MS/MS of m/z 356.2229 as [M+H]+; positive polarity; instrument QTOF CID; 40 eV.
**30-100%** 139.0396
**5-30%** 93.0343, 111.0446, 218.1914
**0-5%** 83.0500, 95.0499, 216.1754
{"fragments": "218.1914 C15H24N+; 139.0396 C7H7O3+; 111.0446 C6H7O2+; 95.0499 C6H7O+; 93.0343 C6H5O+", "formula": "C22H29NO3", "groups": "carboxylic acid; tertiary amine; benzene ring; piperidine; furan", "smiles": "Cc1cc(CN2CCC(Cc3ccc(C(C)C)cc3)CC2)oc1C(=O)O", "name": "3-methyl-5-[(4-{[4-(propan-2-yl)phenyl]methyl}piperidin-1-yl)methyl]furan-2-carboxylic acid"}
